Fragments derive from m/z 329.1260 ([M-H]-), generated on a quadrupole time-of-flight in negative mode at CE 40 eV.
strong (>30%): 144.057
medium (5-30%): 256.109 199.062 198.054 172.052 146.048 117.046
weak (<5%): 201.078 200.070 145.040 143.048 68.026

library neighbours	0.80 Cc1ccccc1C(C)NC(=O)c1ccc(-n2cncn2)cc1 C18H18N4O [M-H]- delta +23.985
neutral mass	330.1328
candidate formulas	C16H18N4O4 (+1.4 ppm), C12H26O8S (-4.7 ppm), C15H22O8 (+5.5 ppm), C13H24F2O5S (+6.1 ppm), C9H23FN6O2S2 (+7.5 ppm); 55 CHNOPSFCl formulas within 10 ppm
formula	C16H18N4O4
fragments	256.109 C14H14N3O2-; 199.062 C10H7N4O-; 198.054 C12H8NO2-; 172.052 C9H6N3O-; 144.057 C8H6N3-; 68.026 C2H2N3-
smiles	O=C(O)CN(C(=O)c1ccc(-n2cncn2)cc1)C1CCOCC1
name	2-[N-(oxan-4-yl)-1-[4-(1H-1,2,4-triazol-1-yl)phenyl]formamido]acetic acid
